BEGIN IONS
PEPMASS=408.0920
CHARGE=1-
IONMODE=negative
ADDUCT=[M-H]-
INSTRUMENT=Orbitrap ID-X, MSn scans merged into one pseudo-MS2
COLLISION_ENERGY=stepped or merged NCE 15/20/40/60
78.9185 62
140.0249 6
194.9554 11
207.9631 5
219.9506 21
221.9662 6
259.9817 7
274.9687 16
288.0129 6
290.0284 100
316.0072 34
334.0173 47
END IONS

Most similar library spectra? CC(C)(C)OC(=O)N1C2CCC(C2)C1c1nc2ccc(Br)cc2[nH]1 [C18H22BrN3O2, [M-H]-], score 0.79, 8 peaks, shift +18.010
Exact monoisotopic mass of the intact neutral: 409.1001
Q: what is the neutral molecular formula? C18H24BrN3O3
Peak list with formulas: 334.0173 C14H13BrN3O2-; 316.0072 C14H11BrN3O-; 290.0284 C13H13BrN3-; 288.0129 C13H11BrN3-; 259.9817 C11H7BrN3-; 219.9506 C8H3BrN3-; 194.9554 C7H4BrN2-; 78.9185 Br-
Determine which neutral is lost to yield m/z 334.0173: C4H10O
Calc. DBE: 8
Proposed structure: CC(C)(C)OC(=O)N1C2CCC(C2)C1C(=O)Nc1ccc(Br)cc1N
